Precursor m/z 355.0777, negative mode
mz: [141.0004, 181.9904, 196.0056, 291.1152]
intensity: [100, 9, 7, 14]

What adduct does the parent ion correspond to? [M-H]-
Candidate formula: C15H20N2O4S2
What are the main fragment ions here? 291.1152 C15H19N2O2S-; 181.9904 C7H4NO3S-; 141.0004 C6H5O2S-
Can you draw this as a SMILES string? CC(C)(C)SCCNC(=O)CN1C(=O)c2ccccc2S1(=O)=O
Which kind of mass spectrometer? Orbitrap ID-X
Energy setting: NCE 20
